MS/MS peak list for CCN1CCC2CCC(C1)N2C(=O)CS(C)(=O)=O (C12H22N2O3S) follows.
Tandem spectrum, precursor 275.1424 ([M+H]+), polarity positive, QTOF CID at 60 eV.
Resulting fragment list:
m_z = [68.050,72.082,77.039,79.055,80.050,81.070,82.066,84.081,94.066,96.081,98.097,108.081,110.097,122.097,125.108,136.113];
rel_int = [24,53,25,42,42,48,100,61,42,76,37,50,47,77,16,48];
label = ["C4H6N+","C4H10N+","C6H5+","C6H7+","C5H6N+","C6H9+","C5H8N+","C5H10N+","C6H8N+","C6H10N+","C6H12N+","C7H10N+","C7H12N+","C8H12N+","C7H13N2+","C9H14N+"]
